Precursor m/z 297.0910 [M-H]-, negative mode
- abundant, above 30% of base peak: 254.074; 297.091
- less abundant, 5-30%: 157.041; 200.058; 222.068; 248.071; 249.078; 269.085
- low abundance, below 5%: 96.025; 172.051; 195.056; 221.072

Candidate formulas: C14H11FN6O (+1.5 ppm), C10H16F2N2O6 (+2.1 ppm), C13H16ClFN4O (-4.7 ppm), C10H19FN2O5S (-5.3 ppm); 44 CHNOPSFCl formulas within 10 ppm. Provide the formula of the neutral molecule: C14H11FN6O. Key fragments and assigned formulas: 200.058 C9H6N5O-. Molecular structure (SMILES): O=C(Nc1ccc(Cc2nnn[nH]2)cc1)c1ccncc1F. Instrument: Bruker timsTOF Pro 2. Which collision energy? 20 eV. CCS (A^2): 178.8.
